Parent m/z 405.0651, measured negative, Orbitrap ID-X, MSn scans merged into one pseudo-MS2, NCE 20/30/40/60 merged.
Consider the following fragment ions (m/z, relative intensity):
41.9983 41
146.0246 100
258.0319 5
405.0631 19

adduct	[M-H]-
formula	C22H15ClN2O4
name	CPPHA
smiles	c1ccc2c(c1)C(=O)N(Cc1cc(Cl)ccc1NC(=O)c1ccccc1O)C2=O
